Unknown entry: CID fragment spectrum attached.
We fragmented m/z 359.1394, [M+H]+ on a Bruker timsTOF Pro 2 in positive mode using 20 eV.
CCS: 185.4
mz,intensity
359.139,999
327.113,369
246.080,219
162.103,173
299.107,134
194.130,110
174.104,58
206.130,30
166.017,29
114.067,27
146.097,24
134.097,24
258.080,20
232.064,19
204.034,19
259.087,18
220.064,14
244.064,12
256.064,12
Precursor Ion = C17H20ClN6O+
Neutral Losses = CH4O (methanol) to 327.113
Formula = C17H19ClN6O
Smiles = COCc1n[nH]c(C2CN(c3ncc(C#N)cc3Cl)CC2C2CC2)n1
